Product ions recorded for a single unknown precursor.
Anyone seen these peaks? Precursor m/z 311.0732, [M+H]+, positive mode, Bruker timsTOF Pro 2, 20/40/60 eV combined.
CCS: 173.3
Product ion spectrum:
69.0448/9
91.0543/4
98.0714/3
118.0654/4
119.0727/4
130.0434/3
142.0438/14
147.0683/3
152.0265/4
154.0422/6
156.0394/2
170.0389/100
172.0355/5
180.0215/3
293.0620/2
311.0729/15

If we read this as [M+H]+, the neutral should be 311.0732 - 1.0073 = 310.0659 Da.
Accurate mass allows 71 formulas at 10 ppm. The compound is C13H15ClN4OS (+1.3 ppm, 8 rings plus double bonds).
Reading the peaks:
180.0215 C9H7ClNO+, loss of C4H9N3S
170.0389 C6H8N3OS+, loss of C7H8ClN
154.0422 C8H9ClN+, loss of C5H7N3OS
152.0265 C8H7ClN+, loss of C5H9N3OS
142.0438 C5H8N3S+, loss of C8H8ClNO
119.0727 C8H9N+, loss of C5H7ClN3OS
118.0654 C8H8N+, loss of C5H8ClN3OS
91.0543 C7H7+, loss of C6H9ClN4OS
Candidate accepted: Cc1ccc(NC(=O)CSc2nnc(C)n2C)c(Cl)c1, C13H15ClN4OS.
